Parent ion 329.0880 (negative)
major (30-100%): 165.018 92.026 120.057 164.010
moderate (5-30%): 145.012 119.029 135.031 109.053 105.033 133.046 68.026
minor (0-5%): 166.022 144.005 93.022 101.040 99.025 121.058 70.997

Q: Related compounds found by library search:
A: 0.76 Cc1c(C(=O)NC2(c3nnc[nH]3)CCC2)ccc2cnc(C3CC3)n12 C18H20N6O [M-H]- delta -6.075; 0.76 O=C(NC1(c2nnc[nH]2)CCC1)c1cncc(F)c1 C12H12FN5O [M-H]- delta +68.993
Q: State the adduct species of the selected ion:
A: [M-H]-
Q: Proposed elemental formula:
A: C16H15FN4OS
Q: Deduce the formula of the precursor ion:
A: C16H14FN4OS-
Q: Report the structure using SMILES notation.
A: Cc1c(C(=O)NC2(c3nnc[nH]3)CCC2)sc2cccc(F)c12
Q: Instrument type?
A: Bruker timsTOF Pro 2
Q: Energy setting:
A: 60 eV
Q: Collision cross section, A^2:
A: 175.8
